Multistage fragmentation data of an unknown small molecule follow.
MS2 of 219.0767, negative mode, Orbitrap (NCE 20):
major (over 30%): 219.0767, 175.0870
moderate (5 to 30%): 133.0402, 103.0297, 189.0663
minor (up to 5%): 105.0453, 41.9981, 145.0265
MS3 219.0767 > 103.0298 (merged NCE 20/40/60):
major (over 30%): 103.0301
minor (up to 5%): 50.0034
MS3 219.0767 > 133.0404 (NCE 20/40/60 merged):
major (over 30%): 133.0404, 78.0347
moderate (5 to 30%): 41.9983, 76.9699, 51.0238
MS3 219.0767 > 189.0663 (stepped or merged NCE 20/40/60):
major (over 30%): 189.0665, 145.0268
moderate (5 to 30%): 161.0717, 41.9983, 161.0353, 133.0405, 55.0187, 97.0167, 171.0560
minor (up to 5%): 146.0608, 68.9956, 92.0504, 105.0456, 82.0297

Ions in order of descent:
C11H11N2O3- -(C5H8O3)-> C6H3N2-
C11H11N2O3- -(C4H6O2)-> C7H5N2O-
C11H11N2O3- -(CH2O)-> C10H9N2O2-
{"adduct": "[M-H]-", "formula": "C11H12N2O3", "smiles": "O=C(O)C1CC(=O)N(Cc2cccnc2)C1"}
